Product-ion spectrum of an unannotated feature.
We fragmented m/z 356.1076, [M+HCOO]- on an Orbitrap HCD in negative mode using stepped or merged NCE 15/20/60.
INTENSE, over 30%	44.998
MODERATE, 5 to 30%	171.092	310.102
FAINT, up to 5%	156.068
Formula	C17H17N3OS
Smiles	Cn1nccc1-c1ccc(CCNC(=O)c2ccsc2)cc1
